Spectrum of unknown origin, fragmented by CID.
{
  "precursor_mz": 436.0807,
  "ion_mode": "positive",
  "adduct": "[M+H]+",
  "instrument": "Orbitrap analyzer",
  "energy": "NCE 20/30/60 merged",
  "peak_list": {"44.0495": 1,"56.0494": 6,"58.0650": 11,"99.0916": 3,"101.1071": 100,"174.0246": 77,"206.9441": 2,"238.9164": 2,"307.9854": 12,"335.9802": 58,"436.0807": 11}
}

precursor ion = C18H23BrN5OS+
formula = C18H22BrN5OS
smiles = CCc1nc2sc(C(c3cccc(Br)c3)N3CCN(C)CC3)c(O)n2n1
